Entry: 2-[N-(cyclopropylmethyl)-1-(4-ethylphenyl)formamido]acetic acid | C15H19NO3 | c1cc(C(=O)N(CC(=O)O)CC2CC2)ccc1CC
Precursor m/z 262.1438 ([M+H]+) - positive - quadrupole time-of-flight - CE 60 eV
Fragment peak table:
above 30% of base peak: 77.040 [C6H5+]	79.056 [C6H7+]	103.055 [C8H7+]	105.071 [C8H9+]
5-30%: 133.066 [C9H9O+]
below 5%: 133.076
